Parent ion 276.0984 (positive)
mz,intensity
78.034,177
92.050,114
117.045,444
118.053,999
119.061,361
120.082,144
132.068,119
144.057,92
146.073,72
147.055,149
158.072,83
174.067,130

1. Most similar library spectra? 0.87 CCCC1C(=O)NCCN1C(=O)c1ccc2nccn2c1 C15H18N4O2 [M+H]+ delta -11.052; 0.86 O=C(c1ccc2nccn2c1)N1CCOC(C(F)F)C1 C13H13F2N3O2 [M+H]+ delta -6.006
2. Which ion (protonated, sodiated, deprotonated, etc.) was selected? [M+H]+
3. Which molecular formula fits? C13H13N3O4
4. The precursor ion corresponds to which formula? C13H14N3O4+
5. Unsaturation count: 9
6. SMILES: O=C(O)C1CN(C(=O)c2ccc3nccn3c2)CCO1
7. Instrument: Bruker timsTOF Pro 2
8. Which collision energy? 60 eV
9. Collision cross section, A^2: 160.9
